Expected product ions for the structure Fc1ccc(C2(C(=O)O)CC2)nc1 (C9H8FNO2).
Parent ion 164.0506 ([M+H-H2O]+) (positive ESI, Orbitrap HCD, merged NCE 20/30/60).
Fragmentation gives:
|Ion m/z|Int.|
|---|---|
|136.0556|1.00|
|164.0506|0.46|
|135.0476|0.41|
|109.0445|0.39|
|83.0288|0.15|
|89.0382|0.15|
|116.0492|0.08|
|108.0366|0.08|
|114.0345|0.05|
|128.0503|0.04|
|63.0226|0.04|
|96.0241|0.03|
|76.0178|0.03|
|115.0412|0.03|
|117.0568|0.02|
